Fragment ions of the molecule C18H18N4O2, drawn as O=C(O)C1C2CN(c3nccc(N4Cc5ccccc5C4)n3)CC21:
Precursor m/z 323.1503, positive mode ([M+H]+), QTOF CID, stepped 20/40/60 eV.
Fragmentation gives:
(118.066,5) = C8H8N+; (196.088,6) = C12H10N3+; (213.114,10) = C12H13N4+; (225.114,4) = C13H13N4+; (237.114,17) = C14H13N4+; (277.145,17) = C17H17N4+; (279.161,4) = C17H19N4+; (323.151,100) = C18H19N4O2+
CCS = 181.4
